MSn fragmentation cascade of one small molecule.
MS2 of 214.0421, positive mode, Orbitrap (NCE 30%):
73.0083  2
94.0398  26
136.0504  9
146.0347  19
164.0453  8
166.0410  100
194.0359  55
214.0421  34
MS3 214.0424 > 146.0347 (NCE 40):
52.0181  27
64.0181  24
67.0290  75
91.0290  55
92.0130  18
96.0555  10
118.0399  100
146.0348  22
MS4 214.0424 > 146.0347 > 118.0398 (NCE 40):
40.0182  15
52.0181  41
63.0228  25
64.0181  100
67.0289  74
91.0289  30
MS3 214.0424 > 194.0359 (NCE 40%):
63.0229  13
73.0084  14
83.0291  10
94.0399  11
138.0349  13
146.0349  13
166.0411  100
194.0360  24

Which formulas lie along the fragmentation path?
C8H6F2N3O2+ -(CH2F2O)-> C7H4N3O+ -(CO)-> C6H4N3+
C8H6F2N3O2+ -(FH)-> C8H5FN3O2+
Name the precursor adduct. [M+H]+. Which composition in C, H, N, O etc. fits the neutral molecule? C8H5F2N3O2. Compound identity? 7-(difluoromethyl)pyrazolo[1,5-a]pyrimidine-6-carboxylic acid. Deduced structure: c1(C(F)F)c(C(=O)O)cnc2ccnn12.
